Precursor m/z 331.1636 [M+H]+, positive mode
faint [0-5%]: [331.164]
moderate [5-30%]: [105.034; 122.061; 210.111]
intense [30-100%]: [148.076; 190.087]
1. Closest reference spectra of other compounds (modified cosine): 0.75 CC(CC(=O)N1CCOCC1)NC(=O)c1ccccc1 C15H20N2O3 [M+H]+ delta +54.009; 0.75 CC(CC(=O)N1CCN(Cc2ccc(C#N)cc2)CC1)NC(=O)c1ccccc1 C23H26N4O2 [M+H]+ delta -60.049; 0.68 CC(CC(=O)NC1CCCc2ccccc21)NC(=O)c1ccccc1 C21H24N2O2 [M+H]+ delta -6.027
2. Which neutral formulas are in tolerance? C13H22F4N2O3 (-1.0 ppm), C13H23ClN6O2 (-2.4 ppm), C16H21F3N2O2 (+2.5 ppm), C22H19FN2 (+9.4 ppm); 47 CHNOPSFCl formulas within 10 ppm
3. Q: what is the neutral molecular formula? C16H21F3N2O2
4. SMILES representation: CCCN(CC(F)(F)F)C(=O)CC(C)NC(=O)c1ccccc1
5. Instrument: Bruker timsTOF Pro 2
6. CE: 20 eV
7. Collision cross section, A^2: 175.8
